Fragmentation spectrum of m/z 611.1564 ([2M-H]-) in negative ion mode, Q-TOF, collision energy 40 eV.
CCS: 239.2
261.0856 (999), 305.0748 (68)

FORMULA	C15H12F2N2O3
PRECURSOR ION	C30H23F4N4O6-
FRAGMENTS	305.0748 C15H11F2N2O3-
